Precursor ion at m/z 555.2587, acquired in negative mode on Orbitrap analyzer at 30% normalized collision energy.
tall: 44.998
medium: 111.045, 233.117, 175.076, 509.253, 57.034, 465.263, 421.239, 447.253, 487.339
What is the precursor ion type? [M+HCOO]-. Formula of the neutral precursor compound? C30H38O7. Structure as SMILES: C=C1C(=O)OC2CC(C)C3(O)C=C(C(C)=O)C4(CC3CC12)C(=O)OC1CC(C)C(CCC(C)=O)=CCC14. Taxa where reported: Xanthium strumarium, Xanthium pungens.
